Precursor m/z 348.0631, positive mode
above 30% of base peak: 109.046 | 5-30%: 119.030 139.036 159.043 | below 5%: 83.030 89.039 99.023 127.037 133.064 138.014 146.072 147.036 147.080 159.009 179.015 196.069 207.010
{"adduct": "[M+H]+", "candidate_formulas": "C13H12F3N3O3S (+1.9 ppm), C18H9F4NO2 (-3.2 ppm), C10H11ClFN7O4 (+3.8 ppm), C10H19ClFN3O3S2 (+5.1 ppm), C12H14FN3O6S (-8.4 ppm); 110 CHNOPSFCl formulas within 10 ppm", "formula": "C13H12F3N3O3S", "name": "N-(5-cyclopropyl-1,2,4-oxadiazol-3-yl)-4-(2,2,2-trifluoroethyl)benzene-1-sulfonamide", "smiles": "O=S(=O)(Nc1noc(C2CC2)n1)c1ccc(CC(F)(F)F)cc1", "instrument": "Bruker timsTOF Pro 2", "collision_energy": "60 eV", "ccs": "177.0"}
